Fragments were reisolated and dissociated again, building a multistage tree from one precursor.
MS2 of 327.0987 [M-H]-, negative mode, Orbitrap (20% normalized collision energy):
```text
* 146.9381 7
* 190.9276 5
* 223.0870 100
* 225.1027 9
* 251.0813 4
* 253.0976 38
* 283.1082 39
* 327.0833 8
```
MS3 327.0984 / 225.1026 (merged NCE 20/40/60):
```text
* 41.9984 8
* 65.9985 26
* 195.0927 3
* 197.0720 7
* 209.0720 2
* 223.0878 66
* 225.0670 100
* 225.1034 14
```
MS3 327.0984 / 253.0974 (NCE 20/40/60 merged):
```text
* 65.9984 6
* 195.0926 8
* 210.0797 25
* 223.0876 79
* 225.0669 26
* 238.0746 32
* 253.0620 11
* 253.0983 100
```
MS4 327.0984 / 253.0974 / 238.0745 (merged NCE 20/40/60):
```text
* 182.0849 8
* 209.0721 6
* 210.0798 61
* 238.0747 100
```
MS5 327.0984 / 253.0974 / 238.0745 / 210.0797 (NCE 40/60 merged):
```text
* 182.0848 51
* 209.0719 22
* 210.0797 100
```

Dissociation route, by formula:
C17H15N2O5-, minus C3H2O4 gives C14H13N2O-
C17H15N2O5-, minus C2H2O3 gives C15H13N2O2-, minus CH3 gives C14H10N2O2-, minus CO gives C13H10N2O-
Question: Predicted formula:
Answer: C17H16N2O5
Question: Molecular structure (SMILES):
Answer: COc1cc2nc(O)c3c(C)nc(C)c(C(=O)O)c3c2cc1OC
